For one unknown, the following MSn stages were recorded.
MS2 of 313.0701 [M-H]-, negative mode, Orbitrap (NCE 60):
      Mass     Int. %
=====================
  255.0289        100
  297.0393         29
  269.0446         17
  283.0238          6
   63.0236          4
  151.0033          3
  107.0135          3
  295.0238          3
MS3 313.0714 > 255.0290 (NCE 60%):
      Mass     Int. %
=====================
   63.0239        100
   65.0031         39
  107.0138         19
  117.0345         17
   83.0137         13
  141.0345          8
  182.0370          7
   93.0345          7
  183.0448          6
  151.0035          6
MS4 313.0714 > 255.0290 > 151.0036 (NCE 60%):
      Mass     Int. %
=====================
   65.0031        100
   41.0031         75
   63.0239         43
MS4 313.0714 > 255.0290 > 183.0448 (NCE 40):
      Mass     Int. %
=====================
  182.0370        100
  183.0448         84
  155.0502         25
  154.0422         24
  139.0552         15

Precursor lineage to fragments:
C17H13O6- -(C3H6O)-> C14H7O5-
FORMULA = C17H14O6
CLASS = O-methylated flavonoids
NAME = 4'-METHYLCHRYSOERIOL
SMILES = COc1ccc(-c2cc(=O)c3c(O)cc(O)cc3o2)cc1OC
